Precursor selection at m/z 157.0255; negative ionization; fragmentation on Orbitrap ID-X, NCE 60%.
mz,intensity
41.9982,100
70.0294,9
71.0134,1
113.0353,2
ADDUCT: [M-H]-
FORMULA: C5H6N2O4
PRECURSOR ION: C5H5N2O4-
FRAGMENTS: 70.0294 C3H4NO-, 41.9982 CNO-
SMILES: O=C1CC(C(=O)O)NC(=O)N1
NAME: L-Dihydroorotic acid
